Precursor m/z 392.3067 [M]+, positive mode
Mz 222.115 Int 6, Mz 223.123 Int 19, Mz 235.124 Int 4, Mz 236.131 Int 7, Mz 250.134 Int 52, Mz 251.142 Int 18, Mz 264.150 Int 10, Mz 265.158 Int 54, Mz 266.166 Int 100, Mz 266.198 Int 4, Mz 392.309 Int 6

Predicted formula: C26H38N3+. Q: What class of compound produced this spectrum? Organoheterocyclic compounds > Quinolines and derivatives > Benzoquinolines. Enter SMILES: CCCCCCCCC[n+]1c2cc(N(C)C)ccc2cc2ccc(N(C)C)cc21. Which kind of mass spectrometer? Orbitrap ID-X. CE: 60% (normalized).
